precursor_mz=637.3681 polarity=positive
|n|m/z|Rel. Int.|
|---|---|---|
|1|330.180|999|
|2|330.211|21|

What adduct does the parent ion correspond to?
[2M+Na]+
Elemental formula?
C16H25N3O3
Instrument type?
Bruker timsTOF Pro 2
Which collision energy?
20 eV
CCS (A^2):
258.8
